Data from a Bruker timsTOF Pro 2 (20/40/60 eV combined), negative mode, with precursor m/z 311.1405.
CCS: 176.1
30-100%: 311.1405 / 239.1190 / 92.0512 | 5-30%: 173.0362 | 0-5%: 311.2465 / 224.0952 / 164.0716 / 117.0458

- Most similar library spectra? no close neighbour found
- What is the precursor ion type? [M-H]-
- Best-fit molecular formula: C18H20N2O3
- Structure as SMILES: COCC(=O)Nc1ccccc1C(=O)NC(C)c1ccccc1
